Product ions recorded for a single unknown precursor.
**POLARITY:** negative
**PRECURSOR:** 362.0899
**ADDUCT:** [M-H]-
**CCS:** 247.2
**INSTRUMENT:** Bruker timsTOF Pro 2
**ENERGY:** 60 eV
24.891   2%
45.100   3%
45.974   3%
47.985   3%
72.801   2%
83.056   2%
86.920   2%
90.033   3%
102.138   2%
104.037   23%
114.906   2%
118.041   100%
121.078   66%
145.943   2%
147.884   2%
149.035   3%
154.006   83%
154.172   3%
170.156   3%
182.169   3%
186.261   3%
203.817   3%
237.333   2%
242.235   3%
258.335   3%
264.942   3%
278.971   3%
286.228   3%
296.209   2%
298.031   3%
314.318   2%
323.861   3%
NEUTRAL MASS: 363.0986
PRECURSOR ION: C17H17ClN3O4-
FRAGMENTS: 154.006 C7H5ClNO-, 121.078 C7H9N2-, 118.041 C6H4N3-
FORMULA: C17H18ClN3O4
RDBE: 10
GROUPS: carboxylic acid, amide, methoxy, benzene ring, pyrazole, aryl chloride
SMILES: COc1ccc(C(NC(=O)c2cnn3c2CCCC3)C(=O)O)cc1Cl
